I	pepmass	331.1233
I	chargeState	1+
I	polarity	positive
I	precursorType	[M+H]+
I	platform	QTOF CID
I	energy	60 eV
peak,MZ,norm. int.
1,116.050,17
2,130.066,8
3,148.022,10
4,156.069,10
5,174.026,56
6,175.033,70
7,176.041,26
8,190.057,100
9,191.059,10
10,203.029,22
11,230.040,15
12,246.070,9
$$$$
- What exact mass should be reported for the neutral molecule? 330.1150
- Candidate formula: C16H18N4O2S
- Parent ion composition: C16H19N4O2S+
- Major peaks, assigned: 203.029 C10H7N2OS+, 190.057 C10H10N2S+, 175.033 C9H7N2S+, 174.026 C9H6N2S+, 116.050 C8H6N+
- SMILES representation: C=CCNC(=O)CNC(=O)c1cccc(-n2ccnc2SC)c1
